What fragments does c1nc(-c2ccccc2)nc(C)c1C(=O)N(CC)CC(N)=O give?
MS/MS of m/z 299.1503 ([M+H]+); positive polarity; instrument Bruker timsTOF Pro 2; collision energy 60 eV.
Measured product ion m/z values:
94.0290=100
142.0651=98
115.0545=95
104.0499=82
66.0339=60
169.0762=33
117.0580=24
77.0386=19
67.0175=11
140.0501=9
168.0684=8
116.0490=7
197.0701=7
89.0391=5
152.0500=3
95.0611=3
128.0499=3
80.0482=3
Ion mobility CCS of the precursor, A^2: 172.5
